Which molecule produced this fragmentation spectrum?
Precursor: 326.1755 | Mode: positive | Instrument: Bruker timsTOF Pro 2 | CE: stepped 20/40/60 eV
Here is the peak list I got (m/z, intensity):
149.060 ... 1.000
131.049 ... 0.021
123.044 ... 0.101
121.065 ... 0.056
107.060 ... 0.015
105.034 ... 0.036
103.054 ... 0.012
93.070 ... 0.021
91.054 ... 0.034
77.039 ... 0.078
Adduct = [M+H]+
Neutral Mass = 325.1678
Precursor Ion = C20H24NO3+
Fragments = 149.060 C9H9O2+; 123.044 C7H7O2+; 121.065 C8H9O+; 105.034 C7H5O+; 77.039 C6H5+
Diagnostic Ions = 91.054 = benzyl/tropylium, 77.039 = phenyl
Formula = C20H23NO3
Rdbe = 10
Groups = secondary amine; benzene ring
Name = [(2,3-dihydro-1,4-benzodioxin-6-yl)methyl]({[(2S,3R)-2-phenyloxolan-3-yl]methyl})amine
Smiles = c1ccc(C2OCCC2CNCc2ccc3c(c2)OCCO3)cc1
